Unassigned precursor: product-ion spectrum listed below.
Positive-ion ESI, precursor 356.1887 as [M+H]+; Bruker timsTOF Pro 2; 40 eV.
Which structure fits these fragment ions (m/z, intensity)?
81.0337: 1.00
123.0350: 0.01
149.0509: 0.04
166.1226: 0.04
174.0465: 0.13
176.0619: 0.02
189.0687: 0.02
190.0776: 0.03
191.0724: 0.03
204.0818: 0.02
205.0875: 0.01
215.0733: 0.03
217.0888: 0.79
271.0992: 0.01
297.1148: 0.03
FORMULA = C19H22FN5O
GROUPS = tertiary amine; aniline nitrogen; pyridine; furan; pyrimidine; aryl fluoride
SMILES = n1cc(F)ccc1-c1nccc(NCCN(Cc2ccco2)C(C)C)n1
